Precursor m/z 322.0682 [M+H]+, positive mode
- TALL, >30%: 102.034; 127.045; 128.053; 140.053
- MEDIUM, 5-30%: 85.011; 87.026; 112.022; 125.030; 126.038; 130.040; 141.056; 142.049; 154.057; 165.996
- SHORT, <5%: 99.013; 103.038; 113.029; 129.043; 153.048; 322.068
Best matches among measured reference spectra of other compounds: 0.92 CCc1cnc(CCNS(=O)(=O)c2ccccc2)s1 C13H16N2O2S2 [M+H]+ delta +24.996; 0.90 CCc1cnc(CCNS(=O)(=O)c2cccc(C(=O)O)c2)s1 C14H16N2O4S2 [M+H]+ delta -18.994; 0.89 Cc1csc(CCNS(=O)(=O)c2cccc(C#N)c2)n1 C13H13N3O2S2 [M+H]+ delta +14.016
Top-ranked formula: C14H15N3O2S2
What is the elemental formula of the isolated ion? C14H16N3O2S2+
Give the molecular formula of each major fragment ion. 140.053 C7H10NS+, 128.053 C6H10NS+, 127.045 C6H9NS+, 112.022 C5H6NS+, 102.034 C7H4N+
Notes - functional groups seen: nitrile, sulfonamide, benzene ring, thiazole
Canonical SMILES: CCc1cnc(CCNS(=O)(=O)c2cccc(C#N)c2)s1
Proper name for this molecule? 3-cyano-N-[2-(5-ethyl-1,3-thiazol-2-yl)ethyl]benzene-1-sulfonamide
Instrument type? Bruker timsTOF Pro 2
Which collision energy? 40 eV
Collision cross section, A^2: 176.6
